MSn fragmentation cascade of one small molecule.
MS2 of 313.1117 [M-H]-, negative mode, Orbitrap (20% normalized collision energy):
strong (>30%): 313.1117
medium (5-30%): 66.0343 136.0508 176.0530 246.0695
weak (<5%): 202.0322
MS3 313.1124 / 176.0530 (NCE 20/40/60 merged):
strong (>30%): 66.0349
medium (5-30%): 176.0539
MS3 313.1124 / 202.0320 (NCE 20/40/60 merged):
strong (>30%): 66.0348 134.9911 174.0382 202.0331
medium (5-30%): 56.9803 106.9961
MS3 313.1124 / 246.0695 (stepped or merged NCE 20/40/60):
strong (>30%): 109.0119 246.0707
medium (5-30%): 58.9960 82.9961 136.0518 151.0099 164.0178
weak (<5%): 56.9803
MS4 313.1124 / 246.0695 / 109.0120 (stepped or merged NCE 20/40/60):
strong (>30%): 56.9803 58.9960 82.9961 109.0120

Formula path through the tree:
C16H17N4OS-, minus C6H7N3O gives C10H10NS-
C16H17N4OS-, minus C4H5N gives C12H12N3OS-, minus C6H7N3O gives C6H5S-
Formula	C16H18N4OS
Smiles	Cc1n[nH]c(C)c1NC(=O)CC(c1ccsc1)n1cccc1
Name	EiM08-39301
